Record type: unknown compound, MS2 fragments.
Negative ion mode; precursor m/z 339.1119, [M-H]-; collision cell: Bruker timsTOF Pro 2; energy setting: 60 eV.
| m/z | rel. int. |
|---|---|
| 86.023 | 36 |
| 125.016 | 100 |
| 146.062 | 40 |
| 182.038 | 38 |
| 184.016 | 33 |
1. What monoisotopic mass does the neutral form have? 340.1190
2. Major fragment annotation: 182.038 C9H9ClNO-; 146.062 C9H8NO-; 125.016 C7H6Cl-
3. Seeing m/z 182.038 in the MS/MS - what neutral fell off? C7H11NO3
4. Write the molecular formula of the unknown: C16H21ClN2O4
5. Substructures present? carboxylic acid, amide, tertiary amine, benzene ring, morpholine, aryl chloride
6. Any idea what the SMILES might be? c1(C)cc(Cl)ccc1C(=O)N1CCOC(CN(C)CC(=O)O)C1
